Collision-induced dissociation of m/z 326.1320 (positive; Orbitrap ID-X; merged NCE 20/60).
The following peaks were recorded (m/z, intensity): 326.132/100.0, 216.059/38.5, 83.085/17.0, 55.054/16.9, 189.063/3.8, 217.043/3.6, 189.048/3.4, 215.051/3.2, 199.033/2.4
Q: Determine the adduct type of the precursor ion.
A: [M+H]+
Q: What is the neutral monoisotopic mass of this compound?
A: 325.1249
Q: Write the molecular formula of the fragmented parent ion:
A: C18H20N3OS+
Q: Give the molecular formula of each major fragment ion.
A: 216.059 C11H10N3S+; 83.085 C6H11+; 55.054 C4H7+
Q: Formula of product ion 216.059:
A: C11H10N3S+
Q: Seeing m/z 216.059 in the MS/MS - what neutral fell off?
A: C7H10O
Q: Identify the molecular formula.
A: C18H19N3OS
Q: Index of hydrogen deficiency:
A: 11
Q: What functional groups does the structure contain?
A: amide, benzene ring, imidazole, thiazole
Q: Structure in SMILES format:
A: O=C(Nc1ccc(-c2cn3ccsc3n2)cc1)C1CCCCC1
